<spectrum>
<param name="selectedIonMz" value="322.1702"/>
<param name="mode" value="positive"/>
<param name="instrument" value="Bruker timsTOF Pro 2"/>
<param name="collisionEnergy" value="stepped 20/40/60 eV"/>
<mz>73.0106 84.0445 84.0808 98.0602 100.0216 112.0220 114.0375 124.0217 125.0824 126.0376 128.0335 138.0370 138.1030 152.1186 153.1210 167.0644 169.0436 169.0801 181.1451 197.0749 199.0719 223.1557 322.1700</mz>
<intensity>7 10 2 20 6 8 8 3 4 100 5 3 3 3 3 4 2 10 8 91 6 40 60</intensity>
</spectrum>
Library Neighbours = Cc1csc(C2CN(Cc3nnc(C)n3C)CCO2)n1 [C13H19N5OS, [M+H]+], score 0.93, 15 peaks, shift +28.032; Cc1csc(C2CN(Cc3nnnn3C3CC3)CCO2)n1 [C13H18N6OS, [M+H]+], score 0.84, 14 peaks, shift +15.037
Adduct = [M+H]+
Formula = C15H23N5OS
Rdbe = 7
Smiles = Cc1csc(C2CN(Cc3ncnn3CC(C)C)CCO2)n1
